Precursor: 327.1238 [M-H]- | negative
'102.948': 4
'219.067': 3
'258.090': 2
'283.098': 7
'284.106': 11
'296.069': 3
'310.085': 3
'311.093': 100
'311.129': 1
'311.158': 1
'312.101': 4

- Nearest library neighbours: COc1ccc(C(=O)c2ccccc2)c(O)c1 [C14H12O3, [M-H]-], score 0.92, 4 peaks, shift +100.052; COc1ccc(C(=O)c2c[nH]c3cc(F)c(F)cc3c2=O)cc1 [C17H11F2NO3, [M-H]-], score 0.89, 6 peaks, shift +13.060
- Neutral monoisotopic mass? 328.1324
- Formula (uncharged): C20H16N4O
- Which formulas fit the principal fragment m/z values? 312.101 C19H12N4O-, 311.093 C19H11N4O-, 283.098 C18H11N4-, 219.067 C13H7N4-
- Propose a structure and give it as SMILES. COc1cccc(Nc2cc(C)c(C#N)c3nc4ccccc4n23)c1
- Instrument: Orbitrap ID-X
- CE: NCE 60%
